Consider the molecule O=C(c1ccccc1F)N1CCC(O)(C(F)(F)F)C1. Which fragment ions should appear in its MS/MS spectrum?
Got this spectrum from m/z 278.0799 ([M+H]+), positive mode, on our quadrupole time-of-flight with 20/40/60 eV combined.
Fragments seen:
74.016=4
75.023=11
95.030=44
123.025=100
278.081=75
